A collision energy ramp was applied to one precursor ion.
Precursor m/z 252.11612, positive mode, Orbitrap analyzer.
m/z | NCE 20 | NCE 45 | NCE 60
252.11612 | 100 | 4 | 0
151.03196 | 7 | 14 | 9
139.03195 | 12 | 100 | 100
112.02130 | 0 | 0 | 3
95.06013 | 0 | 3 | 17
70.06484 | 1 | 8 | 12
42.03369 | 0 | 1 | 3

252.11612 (C12H18N3OS+) is most intense at low collision energy but is overtaken by 139.03195 (C6H7N2S+) at high collision energy.
{"adduct": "[M+H]+", "fragments": "151.03196 C7H7N2S+; 139.03195 C6H7N2S+; 70.06484 C4H8N+", "formula": "C12H17N3OS", "smiles": "Cc1nc2sccn2c1CNC1CCOCC1"}
